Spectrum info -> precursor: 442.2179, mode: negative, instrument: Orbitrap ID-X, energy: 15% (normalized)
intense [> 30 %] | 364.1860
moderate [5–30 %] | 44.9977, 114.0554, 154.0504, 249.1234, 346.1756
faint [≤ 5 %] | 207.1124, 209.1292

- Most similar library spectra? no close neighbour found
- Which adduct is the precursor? [M+HCOO]-
- Deduce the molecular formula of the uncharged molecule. C19H31N3O6
- Precursor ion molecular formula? C20H32N3O8-
- Major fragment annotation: 364.1860 C18H26N3O5-; 249.1234 C13H17N2O3-; 44.9977 CHO2-
- Substructure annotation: ester; amide; methoxy; pyrrolidine; epoxide
- Inferred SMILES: CCCNC(=O)C1OC1C(=O)NC(C(=O)N1CCCC1C(=O)OC)C(C)CC
